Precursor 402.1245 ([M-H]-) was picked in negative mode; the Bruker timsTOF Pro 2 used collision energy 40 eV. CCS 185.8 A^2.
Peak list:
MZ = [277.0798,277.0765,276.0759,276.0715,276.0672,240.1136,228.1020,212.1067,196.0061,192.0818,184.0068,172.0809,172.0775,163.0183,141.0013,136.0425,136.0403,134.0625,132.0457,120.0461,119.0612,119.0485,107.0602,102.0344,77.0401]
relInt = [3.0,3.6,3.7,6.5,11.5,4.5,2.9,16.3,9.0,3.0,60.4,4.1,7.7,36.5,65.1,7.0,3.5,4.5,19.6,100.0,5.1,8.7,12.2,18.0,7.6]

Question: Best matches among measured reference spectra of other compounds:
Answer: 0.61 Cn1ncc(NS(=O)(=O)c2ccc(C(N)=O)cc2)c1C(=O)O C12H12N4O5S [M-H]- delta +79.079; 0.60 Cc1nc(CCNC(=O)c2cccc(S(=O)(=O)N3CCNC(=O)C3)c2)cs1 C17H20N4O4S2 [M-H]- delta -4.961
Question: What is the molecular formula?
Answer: C18H21N5O4S
Question: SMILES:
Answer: C#CCCC1(CCNC(=O)c2cccc(S(=O)(=O)N3CCNC(=O)C3)c2)N=N1
